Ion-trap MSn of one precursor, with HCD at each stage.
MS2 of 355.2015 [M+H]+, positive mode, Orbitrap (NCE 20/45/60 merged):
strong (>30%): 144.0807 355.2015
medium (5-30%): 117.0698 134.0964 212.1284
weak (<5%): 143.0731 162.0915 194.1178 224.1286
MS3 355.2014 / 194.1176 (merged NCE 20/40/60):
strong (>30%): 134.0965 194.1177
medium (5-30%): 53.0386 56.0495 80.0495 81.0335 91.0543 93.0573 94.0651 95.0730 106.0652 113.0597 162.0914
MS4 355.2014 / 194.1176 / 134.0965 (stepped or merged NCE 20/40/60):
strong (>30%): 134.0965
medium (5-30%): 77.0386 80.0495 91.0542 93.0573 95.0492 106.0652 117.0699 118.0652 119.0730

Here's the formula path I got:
C21H27N2O3+, minus C10H11NO gives C11H16NO2+, minus C2H4O2 gives C9H12N+
{"formula": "C21H26N2O3", "smiles": "COC(=O)C1C(O)CCC2CN3CCc4c([nH]c5ccccc45)C3CC21"}
